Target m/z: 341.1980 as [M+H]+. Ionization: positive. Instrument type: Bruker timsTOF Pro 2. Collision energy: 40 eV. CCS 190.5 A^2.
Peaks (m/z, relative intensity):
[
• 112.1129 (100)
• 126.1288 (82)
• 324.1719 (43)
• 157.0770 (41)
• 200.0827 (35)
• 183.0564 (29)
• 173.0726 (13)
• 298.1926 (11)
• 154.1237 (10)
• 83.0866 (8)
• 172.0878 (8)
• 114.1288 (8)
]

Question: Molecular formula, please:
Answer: C19H24N4O2
Question: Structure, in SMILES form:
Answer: CC1CC(C)CN(C(=O)Cn2cc(C(N)=O)c(-c3ccccc3)n2)C1
